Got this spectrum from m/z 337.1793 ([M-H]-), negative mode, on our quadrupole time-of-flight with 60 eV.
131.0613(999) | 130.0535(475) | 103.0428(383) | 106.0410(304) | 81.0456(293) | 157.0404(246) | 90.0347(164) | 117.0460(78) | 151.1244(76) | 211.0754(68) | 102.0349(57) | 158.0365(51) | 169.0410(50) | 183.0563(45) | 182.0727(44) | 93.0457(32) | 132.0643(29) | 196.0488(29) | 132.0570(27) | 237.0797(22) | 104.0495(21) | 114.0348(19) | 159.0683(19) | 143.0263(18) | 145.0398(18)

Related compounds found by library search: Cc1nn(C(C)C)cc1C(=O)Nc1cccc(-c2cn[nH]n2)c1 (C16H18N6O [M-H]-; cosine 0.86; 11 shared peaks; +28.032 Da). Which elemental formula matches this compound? C18H22N6O. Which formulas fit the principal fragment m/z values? 131.0613 C8H7N2-; 130.0535 C8H6N2-; 103.0428 C7H5N-. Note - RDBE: 11. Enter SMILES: n1cc(-c2cccc(NC(=O)c3cnn(C(CC)CC)c3C)c2)n[nH]1.
